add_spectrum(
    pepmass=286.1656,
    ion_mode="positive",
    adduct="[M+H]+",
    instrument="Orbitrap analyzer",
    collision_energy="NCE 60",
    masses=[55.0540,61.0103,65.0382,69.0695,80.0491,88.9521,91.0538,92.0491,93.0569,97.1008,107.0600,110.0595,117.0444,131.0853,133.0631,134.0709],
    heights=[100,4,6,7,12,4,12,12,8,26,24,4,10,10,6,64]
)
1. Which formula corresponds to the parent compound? C15H19N5O
2. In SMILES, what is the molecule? O=C(CC1CCCCC1)Nc1cccc(-n2cnnn2)c1
3. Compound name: 2-CYCLOHEXYL-N-[3-(1H-1,2,3,4-TETRAAZOL-1-YL)PHENYL]ACETAMIDE
